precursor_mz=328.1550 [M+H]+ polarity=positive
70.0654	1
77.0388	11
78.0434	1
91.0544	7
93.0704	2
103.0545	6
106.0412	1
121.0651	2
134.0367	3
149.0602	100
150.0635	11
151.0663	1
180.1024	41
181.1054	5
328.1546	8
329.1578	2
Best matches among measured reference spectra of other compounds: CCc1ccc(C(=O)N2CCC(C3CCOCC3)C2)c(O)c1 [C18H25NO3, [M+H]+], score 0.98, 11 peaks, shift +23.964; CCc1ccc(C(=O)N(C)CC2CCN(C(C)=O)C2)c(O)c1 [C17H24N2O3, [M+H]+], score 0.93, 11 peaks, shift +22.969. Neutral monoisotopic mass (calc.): 327.1471. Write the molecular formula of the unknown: C19H21NO4. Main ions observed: 180.1024 C10H14NO2+; 149.0602 C9H9O2+; 77.0388 C6H5+. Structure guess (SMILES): CCc1ccc(C(=O)N(C)CC2COc3ccccc3O2)c(O)c1. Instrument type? Bruker timsTOF Pro 2. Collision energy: 20/40/60 eV combined. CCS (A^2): 169.1.
